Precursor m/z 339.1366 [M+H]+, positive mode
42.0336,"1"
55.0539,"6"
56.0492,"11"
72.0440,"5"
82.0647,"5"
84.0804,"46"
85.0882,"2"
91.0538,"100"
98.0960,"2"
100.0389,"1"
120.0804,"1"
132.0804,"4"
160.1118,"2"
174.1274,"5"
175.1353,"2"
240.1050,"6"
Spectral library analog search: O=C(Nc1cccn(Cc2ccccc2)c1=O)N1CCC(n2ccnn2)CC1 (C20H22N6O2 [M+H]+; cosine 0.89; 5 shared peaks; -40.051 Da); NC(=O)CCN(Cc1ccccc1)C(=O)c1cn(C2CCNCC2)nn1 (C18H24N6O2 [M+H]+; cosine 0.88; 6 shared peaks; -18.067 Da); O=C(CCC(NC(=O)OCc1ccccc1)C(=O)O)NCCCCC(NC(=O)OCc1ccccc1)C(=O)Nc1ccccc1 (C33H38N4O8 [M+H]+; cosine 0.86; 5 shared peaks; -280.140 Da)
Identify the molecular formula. C16H22N2O4S
Which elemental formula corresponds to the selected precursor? C16H23N2O4S+
Resolved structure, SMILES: CC(=O)NCC(=O)N1CCC(S(=O)(=O)Cc2ccccc2)CC1
MS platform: Orbitrap ID-X
Which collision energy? NCE 60
